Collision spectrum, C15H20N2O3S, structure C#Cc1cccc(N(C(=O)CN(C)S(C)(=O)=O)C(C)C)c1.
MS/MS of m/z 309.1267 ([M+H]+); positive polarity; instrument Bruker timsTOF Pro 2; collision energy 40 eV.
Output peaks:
{"Mz": [122.0277, 146.0607, 128.0504, 118.0658, 101.0392, 78.9858, 130.0660],
 "y": [100, 16, 9, 8, 5, 3, 2],
 "ann": ["C3H8NO2S+", "C9H8NO+", "C9H6N+", "C8H8N+", "C8H5+", "CH3O2S+", "C9H8N+"]}
